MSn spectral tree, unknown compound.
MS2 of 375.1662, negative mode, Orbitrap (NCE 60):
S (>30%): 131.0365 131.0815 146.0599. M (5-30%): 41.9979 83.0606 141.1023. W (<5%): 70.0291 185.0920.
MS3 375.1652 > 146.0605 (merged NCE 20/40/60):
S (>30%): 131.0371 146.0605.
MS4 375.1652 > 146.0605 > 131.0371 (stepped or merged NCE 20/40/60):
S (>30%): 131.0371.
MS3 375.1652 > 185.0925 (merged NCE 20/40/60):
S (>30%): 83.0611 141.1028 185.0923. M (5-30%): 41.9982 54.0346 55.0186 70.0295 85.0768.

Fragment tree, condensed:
C18H23N4O5- -(C9H15N3O4)-> C9H8NO- -(CH3)-> C8H5NO-
C18H23N4O5- -(C10H10N2O2)-> C8H13N2O3-
- What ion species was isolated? [M-H]-
- Which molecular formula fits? C18H24N4O5
- Can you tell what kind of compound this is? Amino acids, peptides, and analogues
- Candidate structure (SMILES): COc1cccc2ccn(CCC(=O)NC(CCCNC(N)=O)C(=O)O)c12
